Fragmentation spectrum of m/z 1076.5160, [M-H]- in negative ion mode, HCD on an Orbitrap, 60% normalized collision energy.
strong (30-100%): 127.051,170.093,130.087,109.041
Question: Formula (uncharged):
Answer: C50H71N13O14
Question: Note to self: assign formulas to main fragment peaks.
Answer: 130.087 C6H12NO2-
Question: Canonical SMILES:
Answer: CCC(C)C(NC(=O)C(Cc1ccccc1)NC(=O)C(CCC(N)=O)NC(=O)CNC(=O)C(CC(N)=O)NC(=O)C(CCC(N)=O)NC(=O)C1CCCN1C(=O)C(CCC(N)=O)NC(=O)C(N)Cc1ccccc1)C(=O)O
Question: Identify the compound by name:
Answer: Nucleoprotein (396-404)
